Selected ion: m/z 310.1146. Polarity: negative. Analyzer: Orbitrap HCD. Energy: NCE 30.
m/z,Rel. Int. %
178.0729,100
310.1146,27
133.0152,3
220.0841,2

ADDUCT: [M-H]-
FORMULA: C12H17N5O5
PRECURSOR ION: C12H16N5O5-
FRAGMENTS: 178.0729 C7H8N5O-, 133.0152 C5HN4O-
NEUTRAL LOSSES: C5H8O4 (an anhydropentose) to 178.0729
NP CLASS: Carbohydrates > Nucleosides
NAME: N,N-Dimethylguanosine
SMILES: CN(C)c1nc(=O)c2ncn(C3OC(CO)C(O)C3O)c2[nH]1
REPORTED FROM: Lactobacillus acidophilus
